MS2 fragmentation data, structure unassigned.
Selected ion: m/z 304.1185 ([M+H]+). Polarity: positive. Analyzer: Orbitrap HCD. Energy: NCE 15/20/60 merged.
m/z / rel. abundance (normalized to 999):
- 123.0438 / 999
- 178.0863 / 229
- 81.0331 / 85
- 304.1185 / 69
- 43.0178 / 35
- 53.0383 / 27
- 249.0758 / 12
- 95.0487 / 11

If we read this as [M+H]+, the neutral should be 304.1185 - 1.0073 = 303.1112 Da.
How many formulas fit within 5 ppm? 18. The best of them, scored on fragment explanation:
C9H17N7O3S -0.4 ppm, 100%
C16H17NO5 +1.8 ppm, 100%
C13H18FNO6 -2.0 ppm, 99%
C14H19F2NO2S +2.5 ppm, 100%
C11H18ClN5O3 +4.6 ppm, 100%
Tie-break: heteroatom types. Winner C16H17NO5 (+1.8 ppm, RDBE 9); runner-up C9H17N7O3S needs more element kinds.
The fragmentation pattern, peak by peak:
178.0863 C10H12NO2+, loss of C6H6O3
123.0438 C7H7O2+, loss of C9H11NO3
81.0331 C5H5O+, loss of C11H13NO4
43.0178 C2H3O+, loss of C14H15NO4
Best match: Cc1cc(C(=O)N2CC(Oc3cc(C)oc(=O)c3)C2)c(C)o1 [C16H17NO5]
